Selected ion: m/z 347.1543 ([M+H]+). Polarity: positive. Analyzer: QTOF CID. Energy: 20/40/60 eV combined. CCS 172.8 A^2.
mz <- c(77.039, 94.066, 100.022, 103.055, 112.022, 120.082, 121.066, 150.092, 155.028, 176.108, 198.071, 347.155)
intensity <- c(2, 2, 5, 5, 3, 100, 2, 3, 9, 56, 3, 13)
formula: C17H22N4O2S
smiles: CCC(=O)Nc1ccc(C(C)NC(=O)NCc2scnc2C)cc1
